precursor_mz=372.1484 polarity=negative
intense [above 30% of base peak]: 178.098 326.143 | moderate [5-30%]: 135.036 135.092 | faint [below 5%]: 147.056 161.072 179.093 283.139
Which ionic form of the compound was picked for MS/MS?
[M+HCOO]-
Possible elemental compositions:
C17H18FN5O (+2.0 ppm), C13H27Cl2N3O2 (+6.6 ppm), C19H21NO4 (+9.6 ppm); 35 CHNOPSFCl formulas within 10 ppm
Determine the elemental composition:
C17H18FN5O
Determine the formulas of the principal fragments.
326.143 C17H17FN5O-; 178.098 C9H12N3O-; 135.036 C7H4FN2-
Enter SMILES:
Cc1c(C2CN(c3ccc(F)cc3C#N)CC2C(N)=O)cnn1C
Instrument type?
Bruker timsTOF Pro 2
Which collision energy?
stepped 20/40/60 eV
CCS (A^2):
188.5
